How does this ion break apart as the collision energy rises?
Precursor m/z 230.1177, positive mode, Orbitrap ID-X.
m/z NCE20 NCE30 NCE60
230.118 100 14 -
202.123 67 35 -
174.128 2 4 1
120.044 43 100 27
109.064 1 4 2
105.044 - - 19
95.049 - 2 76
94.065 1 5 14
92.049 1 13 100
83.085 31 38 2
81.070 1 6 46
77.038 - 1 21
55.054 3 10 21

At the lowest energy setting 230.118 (C14H16NO2+) is the base peak; at the highest, 92.049 (C6H6N+) is.
What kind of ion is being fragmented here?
[M+H-H2O]+
Annotate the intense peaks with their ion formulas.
202.123 C13H16NO+; 120.044 C7H6NO+; 95.049 C6H7O+; 94.065 C6H8N+; 92.049 C6H6N+; 83.085 C6H11+; 81.070 C6H9+; 77.038 C6H5+
Neutral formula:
C14H17NO3
What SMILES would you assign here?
O=C(O)C1CCCCC1C(=O)Nc1ccccc1
